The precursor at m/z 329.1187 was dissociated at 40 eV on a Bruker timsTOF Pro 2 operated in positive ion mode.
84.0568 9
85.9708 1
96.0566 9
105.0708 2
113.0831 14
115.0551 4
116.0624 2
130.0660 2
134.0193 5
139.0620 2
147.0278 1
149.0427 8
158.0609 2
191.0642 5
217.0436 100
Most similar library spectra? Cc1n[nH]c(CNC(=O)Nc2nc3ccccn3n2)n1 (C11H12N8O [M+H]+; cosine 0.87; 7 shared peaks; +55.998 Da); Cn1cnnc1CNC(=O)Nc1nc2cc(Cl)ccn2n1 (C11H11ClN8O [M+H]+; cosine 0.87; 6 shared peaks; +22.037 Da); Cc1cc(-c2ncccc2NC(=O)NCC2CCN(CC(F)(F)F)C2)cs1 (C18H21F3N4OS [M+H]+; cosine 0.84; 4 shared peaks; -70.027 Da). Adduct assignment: [M+H]+. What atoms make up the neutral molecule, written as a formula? C15H16N6OS. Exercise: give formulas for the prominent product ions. 217.0436 C11H9N2OS+; 113.0831 C4H9N4+; 84.0568 C3H6N3+. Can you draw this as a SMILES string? Cc1ccccc1-c1cnc(NC(=O)NCc2ncnn2C)s1.
